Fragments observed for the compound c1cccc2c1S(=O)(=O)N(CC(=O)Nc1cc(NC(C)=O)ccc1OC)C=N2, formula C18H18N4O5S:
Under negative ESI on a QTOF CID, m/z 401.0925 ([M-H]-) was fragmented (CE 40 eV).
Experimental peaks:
(77.040 3) "C6H5-"
(117.046 26) "C7H5N2-"
(131.062 13) "C8H7N2-"
(164.060 4) "C8H8N2O2-"
(175.015 28)
(181.007 100) "C7H5N2O2S-"
(189.054 10)
(190.038 25) "C9H6N2O3-"
(195.023 3) "C8H7N2O2S-"
(204.077 6) "C10H10N3O2-"
(205.060 3)
(221.003 3) "C9H5N2O3S-"
